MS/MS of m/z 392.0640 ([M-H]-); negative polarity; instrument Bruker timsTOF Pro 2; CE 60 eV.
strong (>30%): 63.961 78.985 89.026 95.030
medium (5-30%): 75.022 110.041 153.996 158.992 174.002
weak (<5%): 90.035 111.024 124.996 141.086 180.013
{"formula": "C15H20FNO6S2", "smiles": "CS(=O)(=O)CC1CCC(NS(=O)(=O)c2ccc(C(=O)O)cc2F)CC1"}
